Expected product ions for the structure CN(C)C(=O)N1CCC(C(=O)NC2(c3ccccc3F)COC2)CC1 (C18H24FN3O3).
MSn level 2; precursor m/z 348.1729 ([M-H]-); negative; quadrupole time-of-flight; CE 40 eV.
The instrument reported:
dominant [30-100%]: 117.035 [C8H5O-] 119.051 [C8H7O-] 180.114 [C9H14N3O-] | intermediate [5-30%]: 113.072 [C5H9N2O-] 118.027 118.030 [C7H4NO-] | minor [0-5%]: 107.062 135.058
Ion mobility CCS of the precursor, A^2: 186.4
